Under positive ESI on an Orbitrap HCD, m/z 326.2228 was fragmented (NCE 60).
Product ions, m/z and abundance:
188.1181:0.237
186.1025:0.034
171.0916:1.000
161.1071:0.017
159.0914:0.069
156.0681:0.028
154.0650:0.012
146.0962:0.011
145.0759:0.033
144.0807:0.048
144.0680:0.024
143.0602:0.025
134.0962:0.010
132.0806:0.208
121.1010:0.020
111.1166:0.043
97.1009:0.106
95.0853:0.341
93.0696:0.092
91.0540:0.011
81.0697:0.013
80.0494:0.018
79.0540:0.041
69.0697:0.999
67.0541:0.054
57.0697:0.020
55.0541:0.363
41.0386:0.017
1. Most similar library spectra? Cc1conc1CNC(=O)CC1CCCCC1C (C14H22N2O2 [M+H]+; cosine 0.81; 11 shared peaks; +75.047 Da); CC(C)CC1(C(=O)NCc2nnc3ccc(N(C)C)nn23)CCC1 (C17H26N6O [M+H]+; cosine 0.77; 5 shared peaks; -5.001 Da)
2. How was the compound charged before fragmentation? [M+H]+
3. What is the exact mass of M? 325.2154
4. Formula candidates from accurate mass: C20H27N3O (+0.3 ppm), C12H29ClFN7 (-0.5 ppm), C10H25F2N9O (+1.6 ppm), C17H28FN3O2 (-3.2 ppm), C18H32NO2P (-4.7 ppm); 7 CHNOPSFCl formulas within 5 ppm
5. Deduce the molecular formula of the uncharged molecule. C20H27N3O
6. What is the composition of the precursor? C20H28N3O+
7. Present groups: amide; nitrile; pyridine; piperidine
8. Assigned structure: C1CCC(CC(=O)N2CCC(C#N)(c3ccccn3)CC2)C(C)C1
